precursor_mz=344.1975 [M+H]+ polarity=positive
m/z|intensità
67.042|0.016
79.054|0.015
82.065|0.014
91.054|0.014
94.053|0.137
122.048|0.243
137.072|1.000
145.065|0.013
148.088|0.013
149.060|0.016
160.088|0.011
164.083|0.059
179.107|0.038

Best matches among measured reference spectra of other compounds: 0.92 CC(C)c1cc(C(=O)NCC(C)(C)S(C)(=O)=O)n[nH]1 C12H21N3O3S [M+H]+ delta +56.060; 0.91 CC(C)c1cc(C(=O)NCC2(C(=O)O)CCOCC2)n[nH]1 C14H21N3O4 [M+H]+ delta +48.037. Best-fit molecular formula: C19H25N3O3. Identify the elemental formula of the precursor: C19H26N3O3+. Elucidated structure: COc1cc2c(cc1OC)CCN(C(=O)c1cc(C(C)C)[nH]n1)CC2. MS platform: Bruker timsTOF Pro 2. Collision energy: 60 eV. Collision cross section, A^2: 185.0.
